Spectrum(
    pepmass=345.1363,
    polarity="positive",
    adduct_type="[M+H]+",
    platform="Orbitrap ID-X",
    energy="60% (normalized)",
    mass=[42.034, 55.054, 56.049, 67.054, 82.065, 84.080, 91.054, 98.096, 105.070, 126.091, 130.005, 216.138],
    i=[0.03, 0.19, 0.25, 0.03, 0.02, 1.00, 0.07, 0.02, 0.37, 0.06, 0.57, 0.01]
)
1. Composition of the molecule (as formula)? C19H21ClN2O2
2. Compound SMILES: O=C(CCc1ccccc1)N1CCC(Oc2ccncc2Cl)CC1
